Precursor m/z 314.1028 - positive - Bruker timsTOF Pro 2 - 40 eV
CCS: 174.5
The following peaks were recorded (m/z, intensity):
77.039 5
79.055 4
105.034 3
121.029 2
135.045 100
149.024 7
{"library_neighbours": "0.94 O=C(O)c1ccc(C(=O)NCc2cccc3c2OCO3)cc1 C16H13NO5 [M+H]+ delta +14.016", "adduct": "[M+H]+", "neutral_mass": "313.0950", "formula": "C17H15NO5", "rdbe": "11", "smiles": "CN(Cc1ccc2c(c1)OCO2)C(=O)c1cccc(C(=O)O)c1"}
